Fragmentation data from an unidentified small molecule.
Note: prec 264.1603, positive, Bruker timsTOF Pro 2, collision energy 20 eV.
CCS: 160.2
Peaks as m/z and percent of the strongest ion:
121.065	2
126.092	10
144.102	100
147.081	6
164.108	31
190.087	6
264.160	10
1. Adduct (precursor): [M+H]+
2. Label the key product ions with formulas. 164.108 C10H14NO+, 144.102 C7H14NO2+, 126.092 C7H12NO+
3. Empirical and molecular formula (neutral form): C15H21NO3
4. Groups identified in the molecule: amide, alcohol, benzene ring
5. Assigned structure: Cc1ccc2c(c1)CN(C(=O)C(O)C(C)C)CCO2
6. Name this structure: (2S)-2-hydroxy-3-methyl-1-(7-methyl-2,3,4,5-tetrahydro-1,4-benzoxazepin-4-yl)butan-1-one
